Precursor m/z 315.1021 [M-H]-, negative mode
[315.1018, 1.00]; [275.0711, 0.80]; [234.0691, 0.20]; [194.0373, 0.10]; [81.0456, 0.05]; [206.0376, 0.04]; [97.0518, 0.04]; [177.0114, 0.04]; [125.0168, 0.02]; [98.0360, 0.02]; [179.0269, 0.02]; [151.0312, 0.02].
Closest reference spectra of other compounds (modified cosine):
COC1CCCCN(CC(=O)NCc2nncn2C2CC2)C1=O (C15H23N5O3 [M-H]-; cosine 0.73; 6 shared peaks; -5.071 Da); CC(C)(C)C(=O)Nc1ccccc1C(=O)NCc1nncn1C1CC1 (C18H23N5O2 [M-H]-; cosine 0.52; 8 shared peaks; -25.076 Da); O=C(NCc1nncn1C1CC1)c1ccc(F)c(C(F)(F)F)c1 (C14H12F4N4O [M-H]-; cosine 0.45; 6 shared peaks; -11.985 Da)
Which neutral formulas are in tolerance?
C16H17ClN4O (+0.9 ppm), C12H22ClFO6 (+1.5 ppm), C21H16O3 (-1.8 ppm), C17H20N2S2 (+8.2 ppm), C13H21ClN4OS (-9.8 ppm); 63 CHNOPSFCl formulas within 10 ppm
MolecularFormula:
C16H17ClN4O
Main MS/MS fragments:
275.0711 C13H12ClN4O-, 206.0376 C11H9ClNO-, 194.0373 C10H9ClNO-
Give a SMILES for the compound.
O=C(NCc1nncn1C1CC1)C1CC1c1cccc(Cl)c1
Instrument:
Bruker timsTOF Pro 2
CE:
stepped 20/40/60 eV
CCS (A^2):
179.7
